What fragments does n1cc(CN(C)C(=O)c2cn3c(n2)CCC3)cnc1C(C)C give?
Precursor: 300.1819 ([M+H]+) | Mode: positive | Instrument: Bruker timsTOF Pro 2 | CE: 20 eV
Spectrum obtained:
# ≤ 5 %
269.140 [C15H17N4O+]
# 5–30 %
166.098 [C8H12N3O+] 135.092 [C8H11N2+]
# > 30 %
300.183 [C16H22N5O+] 243.161 135.056 [C7H7N2O+]
Ion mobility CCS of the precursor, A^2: 181.4
